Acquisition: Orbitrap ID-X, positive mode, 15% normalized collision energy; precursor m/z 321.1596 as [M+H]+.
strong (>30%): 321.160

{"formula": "C20H20N2O2", "rdbe": "12"}
